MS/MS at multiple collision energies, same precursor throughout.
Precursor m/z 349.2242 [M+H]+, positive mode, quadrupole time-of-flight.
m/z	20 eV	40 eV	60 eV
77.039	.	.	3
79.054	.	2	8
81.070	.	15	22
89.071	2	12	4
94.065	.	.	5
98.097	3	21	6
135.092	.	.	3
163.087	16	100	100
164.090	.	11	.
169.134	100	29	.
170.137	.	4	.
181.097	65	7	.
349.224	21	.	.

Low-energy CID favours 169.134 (C9H17N2O+), whereas high-energy CID favours 163.087 (C9H11N2O+).
1. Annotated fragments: 181.097 C9H13N2O2+, 169.134 C9H17N2O+, 163.087 C9H11N2O+, 98.097 C6H12N+, 89.071 C3H9N2O+, 81.070 C6H9+
2. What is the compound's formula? C18H28N4O3
3. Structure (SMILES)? CCNC(=O)NC1CCC(OC(=O)c2nc(C)n3c2CCCC3)CC1
